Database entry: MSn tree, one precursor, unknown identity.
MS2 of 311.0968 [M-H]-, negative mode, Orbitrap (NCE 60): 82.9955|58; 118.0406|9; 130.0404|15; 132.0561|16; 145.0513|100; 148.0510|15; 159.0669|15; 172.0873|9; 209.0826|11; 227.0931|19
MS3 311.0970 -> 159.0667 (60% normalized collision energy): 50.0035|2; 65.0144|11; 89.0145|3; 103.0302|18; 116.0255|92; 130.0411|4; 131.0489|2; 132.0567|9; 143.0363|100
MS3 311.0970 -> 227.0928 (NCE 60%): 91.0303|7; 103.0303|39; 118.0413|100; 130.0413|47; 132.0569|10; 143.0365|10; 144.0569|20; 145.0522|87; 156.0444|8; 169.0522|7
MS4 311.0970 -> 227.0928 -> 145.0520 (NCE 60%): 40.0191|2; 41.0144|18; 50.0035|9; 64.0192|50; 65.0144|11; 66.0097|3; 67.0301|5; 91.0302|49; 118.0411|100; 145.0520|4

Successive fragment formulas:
C16H15N4OS- -(C8H8OS)-> C8H7N4-
C16H15N4OS- -(C4H4S)-> C12H11N4O- -(C5H6O)-> C7H5N4-
- Write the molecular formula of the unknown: C16H16N4OS
- Annotation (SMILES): OC(CNc1ncnc2ncccc12)(c1cccs1)C1CC1
